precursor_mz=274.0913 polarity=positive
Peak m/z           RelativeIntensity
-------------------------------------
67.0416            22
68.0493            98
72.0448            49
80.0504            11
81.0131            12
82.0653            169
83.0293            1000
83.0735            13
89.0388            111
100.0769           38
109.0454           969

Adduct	[M+H]+
Neutral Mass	273.0835
Formula	C12H16FNO3S
Precursor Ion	C12H17FNO3S+
Fragments	109.0454 C7H6F+; 89.0388 C7H5+; 82.0653 C5H8N+; 72.0448 C3H6NO+; 68.0493 C4H6N+
Smiles	Fc1ccc(S(=O)(=O)N2CCC(O)CC2)c(C)c1
Name	1-(4-fluoro-2-methylbenzenesulfonyl)piperidin-4-ol
Instrument	Bruker timsTOF Pro 2
Collision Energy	60 eV
Ccs	154.7
